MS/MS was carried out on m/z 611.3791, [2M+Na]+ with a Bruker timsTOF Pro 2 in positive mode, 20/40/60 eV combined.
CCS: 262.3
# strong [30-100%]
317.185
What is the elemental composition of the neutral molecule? C16H26N2O3. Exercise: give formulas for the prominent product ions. 317.185 C16H26N2NaO3+.
